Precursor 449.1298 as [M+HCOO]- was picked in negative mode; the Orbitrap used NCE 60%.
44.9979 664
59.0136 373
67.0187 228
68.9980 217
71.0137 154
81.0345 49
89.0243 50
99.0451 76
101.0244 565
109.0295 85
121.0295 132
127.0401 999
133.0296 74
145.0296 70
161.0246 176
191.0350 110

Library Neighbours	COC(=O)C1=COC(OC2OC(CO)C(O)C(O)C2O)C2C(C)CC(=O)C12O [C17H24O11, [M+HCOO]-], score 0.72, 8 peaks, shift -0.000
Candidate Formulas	C17H24O11 (-0.7 ppm), C14H22ClFN8OS (+1.5 ppm), C16H28ClF2O5P (-3.7 ppm), C13H26ClFN4O5S (+4.8 ppm); 82 CHNOPSFCl formulas within 5 ppm
Formula	C17H24O11
Precursor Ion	C18H25O13-
Fragments	127.0401 C6H7O3-; 101.0244 C4H5O3-; 44.9979 CHO2-
Np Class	Terpenoids > Monoterpenoids
Smiles	COC(=O)C1=COC(OC2OC(CO)C(O)C(O)C2O)C2C1C=CC2(O)CO
Name	Gardenoside
